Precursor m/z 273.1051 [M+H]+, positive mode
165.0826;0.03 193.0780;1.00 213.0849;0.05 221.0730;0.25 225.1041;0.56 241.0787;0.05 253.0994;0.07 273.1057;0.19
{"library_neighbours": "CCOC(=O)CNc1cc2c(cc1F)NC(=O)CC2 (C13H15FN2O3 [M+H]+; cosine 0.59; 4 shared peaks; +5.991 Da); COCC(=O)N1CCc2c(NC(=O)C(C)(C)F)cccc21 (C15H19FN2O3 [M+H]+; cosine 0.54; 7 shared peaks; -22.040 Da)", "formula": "C12H14F2N2O3", "fragments": "253.0994 C12H14FN2O3+, 241.0787 C11H11F2N2O2+, 213.0849 C10H11F2N2O+, 165.0826 C9H10FN2+", "rdbe": "6", "groups": "amide; methoxy; carbamate; benzene ring; aryl fluoride", "smiles": "COC(=O)Nc1ccc(NC(=O)C(C)(C)F)cc1F", "instrument": "Bruker timsTOF Pro 2", "collision_energy": "20 eV", "ccs": "161.5"}
